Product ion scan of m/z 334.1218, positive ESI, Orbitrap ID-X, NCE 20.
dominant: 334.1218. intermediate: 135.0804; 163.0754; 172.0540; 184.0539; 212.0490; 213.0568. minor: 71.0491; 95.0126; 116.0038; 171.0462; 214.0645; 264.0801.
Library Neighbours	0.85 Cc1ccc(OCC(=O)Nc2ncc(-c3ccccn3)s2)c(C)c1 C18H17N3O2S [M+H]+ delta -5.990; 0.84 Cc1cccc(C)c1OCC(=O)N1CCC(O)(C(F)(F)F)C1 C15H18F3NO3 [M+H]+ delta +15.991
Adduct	[M+H]+
Neutral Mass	333.1147
Candidate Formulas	C16H19N3O3S (-0.6 ppm), C16H16F5NO (-2.0 ppm), C11H19F4N3O2S (+3.3 ppm), C17H20NO4P (+4.6 ppm), C16H22ClF2NS (+4.7 ppm); 34 CHNOPSFCl formulas within 5 ppm
Formula	C16H19N3O3S
Groups	amide; benzene ring
Smiles	c1(NC(=O)COc2c(C)cccc2C)nnc(C2CCCO2)s1
